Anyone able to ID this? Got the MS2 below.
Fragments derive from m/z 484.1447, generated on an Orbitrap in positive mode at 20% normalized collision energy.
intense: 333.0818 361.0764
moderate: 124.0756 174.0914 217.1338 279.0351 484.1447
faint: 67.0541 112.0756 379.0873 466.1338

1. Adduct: [M+H]+
2. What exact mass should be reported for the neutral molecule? 483.1377
3. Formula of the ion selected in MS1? C23H23FN5O4S+
4. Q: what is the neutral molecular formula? C23H22FN5O4S
5. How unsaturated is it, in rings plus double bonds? 15
6. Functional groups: amide, methoxy, benzene ring, piperidine, aryl fluoride
7. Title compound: 1-{5-[(4-FLUOROPHENYL)CARBAMOYL]-1,3,4-THIADIAZOLE-2-CARBONYL}-N-(4-METHOXYPHENYL)PIPERIDINE-4-CARBOXAMIDE
8. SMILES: COc1ccc(NC(=O)C2CCN(C(=O)c3nnc(C(=O)Nc4ccc(F)cc4)s3)CC2)cc1
